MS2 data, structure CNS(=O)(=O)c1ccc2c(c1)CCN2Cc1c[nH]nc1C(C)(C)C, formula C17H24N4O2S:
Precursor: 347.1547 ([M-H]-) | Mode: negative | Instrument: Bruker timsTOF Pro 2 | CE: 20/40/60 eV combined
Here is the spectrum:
strong (>30%): 211.0552
medium (5-30%): 92.9899 [CH3NO2S-] 116.0501 [C8H6N-] 117.0580 [C8H7N-] 133.0531 181.0205
weak (<5%): 132.0462 180.0127 [C8H6NO2S-]
Ion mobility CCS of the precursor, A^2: 190.7
